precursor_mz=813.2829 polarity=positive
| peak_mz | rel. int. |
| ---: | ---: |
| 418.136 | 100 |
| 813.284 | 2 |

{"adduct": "[2M+Na]+", "formula": "C19H20F3N3O3", "precursor_ion": "C38H40F6N6NaO6+", "instrument": "Bruker timsTOF Pro 2", "collision_energy": "stepped 20/40/60 eV", "ccs": "268.0"}
